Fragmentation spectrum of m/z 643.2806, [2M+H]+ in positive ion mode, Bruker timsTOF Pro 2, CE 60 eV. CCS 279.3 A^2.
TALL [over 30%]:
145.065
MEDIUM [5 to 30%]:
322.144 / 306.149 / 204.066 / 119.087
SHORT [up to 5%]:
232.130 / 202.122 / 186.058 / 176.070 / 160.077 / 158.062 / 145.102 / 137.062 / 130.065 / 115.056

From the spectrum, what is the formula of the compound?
C20H19NO3
Looking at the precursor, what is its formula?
C40H39N2O6+
DBE:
12
Enter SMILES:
O=C(Nc1ccc(C2CC2C(=O)O)cc1)c1ccc2c(c1)CCC2
